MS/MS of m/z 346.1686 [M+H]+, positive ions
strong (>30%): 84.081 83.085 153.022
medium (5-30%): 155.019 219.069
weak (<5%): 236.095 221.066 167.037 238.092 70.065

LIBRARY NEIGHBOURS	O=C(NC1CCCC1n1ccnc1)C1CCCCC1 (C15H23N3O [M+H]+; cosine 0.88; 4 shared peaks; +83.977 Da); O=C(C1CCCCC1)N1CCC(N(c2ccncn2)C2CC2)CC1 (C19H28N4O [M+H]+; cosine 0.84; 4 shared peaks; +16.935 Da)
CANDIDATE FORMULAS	C12H23F4N5S (+0.9 ppm), C19H24ClN3O (+1.5 ppm), C14H29F2NO2S2 (+1.6 ppm), C16H25ClFN3O2 (-1.8 ppm); 47 CHNOPSFCl formulas within 10 ppm
FORMULA	C19H24ClN3O
FRAGMENTS	236.095 C12H15ClN3+; 219.069 C12H12ClN2+; 153.022 C7H6ClN2+; 84.081 C5H10N+; 83.085 C6H11+
SMILES	O=C(C1CCCCC1)N1CCCCC1c1nc2cc(Cl)ccc2[nH]1
INSTRUMENT	Bruker timsTOF Pro 2
COLLISION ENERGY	40 eV
CCS	188.5
